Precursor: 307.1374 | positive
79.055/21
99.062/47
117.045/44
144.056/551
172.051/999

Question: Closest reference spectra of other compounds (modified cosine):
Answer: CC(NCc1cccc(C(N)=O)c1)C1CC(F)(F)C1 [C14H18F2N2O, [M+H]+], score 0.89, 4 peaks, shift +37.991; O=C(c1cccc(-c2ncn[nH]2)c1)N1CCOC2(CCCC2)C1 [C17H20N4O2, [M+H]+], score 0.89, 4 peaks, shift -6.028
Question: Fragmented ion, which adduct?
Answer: [M+H]+
Question: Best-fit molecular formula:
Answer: C15H16F2N4O
Question: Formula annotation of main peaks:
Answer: 172.051 C9H6N3O+, 144.056 C8H6N3+, 99.062 C6H8F+
Question: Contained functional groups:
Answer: amide, benzene ring, piperidine
Question: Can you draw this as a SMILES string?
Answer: FC1(F)CCN(C(=O)c2cccc(-c3ncn[nH]3)c2)CC1C
Question: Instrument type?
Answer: Bruker timsTOF Pro 2
Question: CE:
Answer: 40 eV
Question: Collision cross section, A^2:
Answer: 170.2
